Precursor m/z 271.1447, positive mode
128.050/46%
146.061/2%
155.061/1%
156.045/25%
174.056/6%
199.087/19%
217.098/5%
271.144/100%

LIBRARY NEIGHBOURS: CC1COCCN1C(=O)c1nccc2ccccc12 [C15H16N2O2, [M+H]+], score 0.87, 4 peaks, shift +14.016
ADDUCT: [M+H]+
CANDIDATE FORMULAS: C9H18N8S (-0.3 ppm), C16H18N2O2 (+2.2 ppm), C13H22ClF3 (+4.5 ppm), C15H23ClO2 (-4.6 ppm), C8H23ClN6S (-7.1 ppm); 19 CHNOPSFCl formulas within 10 ppm
FORMULA: C16H18N2O2
PRECURSOR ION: C16H19N2O2+
FRAGMENTS: 217.098 C12H13N2O2+, 199.087 C12H11N2O+, 156.045 C10H6NO+, 128.050 C9H6N+
SMILES: CCC1COCCN1C(=O)c1nccc2ccccc12
INSTRUMENT: Bruker timsTOF Pro 2
COLLISION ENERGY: 20 eV
CCS: 161.4
